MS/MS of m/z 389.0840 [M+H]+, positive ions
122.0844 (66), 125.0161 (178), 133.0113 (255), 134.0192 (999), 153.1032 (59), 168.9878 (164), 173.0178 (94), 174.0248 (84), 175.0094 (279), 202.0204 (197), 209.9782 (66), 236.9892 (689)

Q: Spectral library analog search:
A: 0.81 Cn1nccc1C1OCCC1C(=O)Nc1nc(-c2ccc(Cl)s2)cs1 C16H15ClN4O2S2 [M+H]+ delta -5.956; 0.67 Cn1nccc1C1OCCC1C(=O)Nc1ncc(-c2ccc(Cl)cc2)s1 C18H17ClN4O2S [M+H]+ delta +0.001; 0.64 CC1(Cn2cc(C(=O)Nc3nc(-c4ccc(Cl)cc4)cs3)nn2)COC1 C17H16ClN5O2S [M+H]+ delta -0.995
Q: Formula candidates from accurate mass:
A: C13H14F2N6O4S (+0.5 ppm), C18H17ClN4O2S (+1.7 ppm), C17H14FN4O4P (+7.9 ppm); 200 CHNOPSFCl formulas within 10 ppm
Q: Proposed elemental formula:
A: C18H17ClN4O2S
Q: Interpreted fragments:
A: 236.9892 C10H6ClN2OS+; 174.0248 C9H6N2S+; 153.1032 C8H13N2O+; 125.0161 C5H5N2S+; 122.0844 C7H10N2+
Q: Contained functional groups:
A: amide; benzene ring; pyrazole; thiazole; aryl chloride
Q: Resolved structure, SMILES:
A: Cn1nccc1C1OCCC1C(=O)Nc1nc(-c2ccc(Cl)cc2)cs1
Q: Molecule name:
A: (2R,3R)-N-[4-(4-chlorophenyl)-1,3-thiazol-2-yl]-2-(1-methyl-1H-pyrazol-5-yl)oxolane-3-carboxamide
Q: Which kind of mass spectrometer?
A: Bruker timsTOF Pro 2
Q: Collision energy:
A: 60 eV
Q: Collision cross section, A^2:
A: 192.8
